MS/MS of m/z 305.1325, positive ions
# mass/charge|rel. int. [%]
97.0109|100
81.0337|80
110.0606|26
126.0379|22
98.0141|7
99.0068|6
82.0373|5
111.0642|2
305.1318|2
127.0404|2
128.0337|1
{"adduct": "[M+H]+", "formula": "C16H20N2O2S", "smiles": "O=C(NC1CCCC1)N(Cc1ccco1)Cc1cccs1", "instrument": "Bruker timsTOF Pro 2", "collision_energy": "stepped 20/40/60 eV", "ccs": "167.3"}
